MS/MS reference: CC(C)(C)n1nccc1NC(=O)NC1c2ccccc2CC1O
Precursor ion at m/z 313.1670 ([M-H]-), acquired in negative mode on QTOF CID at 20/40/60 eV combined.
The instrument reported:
Mz = [82.042, 116.050, 128.050, 130.042, 138.104, 146.062, 156.046, 174.056, 313.167];
int = [50, 2, 3, 7, 15, 31, 3, 100, 6];
CCS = 181.2
